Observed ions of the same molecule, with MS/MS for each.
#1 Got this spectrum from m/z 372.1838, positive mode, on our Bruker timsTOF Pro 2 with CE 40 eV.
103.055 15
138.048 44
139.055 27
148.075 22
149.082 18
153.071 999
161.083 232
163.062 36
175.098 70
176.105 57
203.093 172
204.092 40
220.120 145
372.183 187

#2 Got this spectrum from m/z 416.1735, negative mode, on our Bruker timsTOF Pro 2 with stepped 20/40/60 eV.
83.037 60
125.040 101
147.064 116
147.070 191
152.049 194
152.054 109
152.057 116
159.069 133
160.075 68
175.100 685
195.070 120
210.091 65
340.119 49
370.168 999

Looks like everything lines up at 371.1765 from 372.1838 as [M+H]+; 371.1753 from 416.1735 as [M+HCOO]- neutral.
formula: C19H22FN5O2
fragments: from the [M+H]+ precursor, 220.120 C10H14N5O+, 203.093 C10H11N4O+, 175.098 C9H11N4+, 161.083 C8H9N4+, 153.071 C9H10FO+
smiles: C(CC(=O)NC(C)c1ccc(OC)c(F)c1)c1c(C)nc2ncnn2c1C
